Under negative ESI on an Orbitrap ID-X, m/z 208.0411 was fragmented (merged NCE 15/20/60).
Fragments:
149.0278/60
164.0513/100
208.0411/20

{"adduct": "[M-H]-", "neutral_mass": "209.0488", "candidate_formulas": "C6H7N7S (+0.1 ppm), C10H8FNO3 (-2.1 ppm), C13H7NO2 (+3.3 ppm); 6 CHNOPSFCl formulas within 5 ppm", "formula": "C10H8FNO3", "fragments": "164.0513 C9H7FNO-; 149.0278 C8H4FNO-", "neutral_losses": "CO2 (carbon dioxide) to 164.0513", "smiles": "COc1ccc(F)c2[nH]c(C(=O)O)cc12", "name": "7-fluoro-4-methoxy-1H-indole-2-carboxylic Acid"}
